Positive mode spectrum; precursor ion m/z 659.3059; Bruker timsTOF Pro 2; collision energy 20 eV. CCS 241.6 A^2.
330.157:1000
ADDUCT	[2M+H]+
NEUTRAL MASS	329.1488
FORMULA	C16H19N5O3
